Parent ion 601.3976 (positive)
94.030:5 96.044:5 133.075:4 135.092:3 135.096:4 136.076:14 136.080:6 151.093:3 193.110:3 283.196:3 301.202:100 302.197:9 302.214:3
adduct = [2M+H]+
formula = C17H24N4O
fragments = 301.202 C17H25N4O+, 136.076 C8H10NO+, 96.044 C5H6NO+
groups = amide; imidazole
smiles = CC(C)n1cccc1C(=O)N(C)CC1CCc2nccn2C1
instrument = Bruker timsTOF Pro 2
collision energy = 60 eV
ccs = 238.3
